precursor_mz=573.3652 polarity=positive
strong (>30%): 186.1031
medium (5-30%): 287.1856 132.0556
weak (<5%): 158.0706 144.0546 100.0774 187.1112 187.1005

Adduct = [2M+H]+
Formula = C16H22N4O
Diagnostic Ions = 100.0774 = methylene-morpholinium
Name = 5-[4-(2-methylmorpholin-4-yl)piperidin-1-yl]pyridine-2-carbonitrile
Smiles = CC1CN(C2CCN(c3ccc(C#N)nc3)CC2)CCO1
Instrument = Bruker timsTOF Pro 2
Collision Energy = 60 eV
Ccs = 229.9
